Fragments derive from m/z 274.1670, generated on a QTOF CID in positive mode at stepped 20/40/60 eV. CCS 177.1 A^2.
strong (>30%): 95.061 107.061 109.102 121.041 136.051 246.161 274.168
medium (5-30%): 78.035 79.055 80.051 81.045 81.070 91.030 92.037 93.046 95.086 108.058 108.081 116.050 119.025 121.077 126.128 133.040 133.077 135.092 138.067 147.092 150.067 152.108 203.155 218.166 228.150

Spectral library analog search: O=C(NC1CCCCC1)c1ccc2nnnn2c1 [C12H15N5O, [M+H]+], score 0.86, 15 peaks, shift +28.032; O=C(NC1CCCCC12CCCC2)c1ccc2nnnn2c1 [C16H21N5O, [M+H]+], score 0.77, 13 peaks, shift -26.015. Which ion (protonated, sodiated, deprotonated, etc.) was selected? [M+H]+. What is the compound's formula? C14H19N5O. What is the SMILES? CC1(C)CCC(NC(=O)c2ccc3nnnn3c2)CC1.
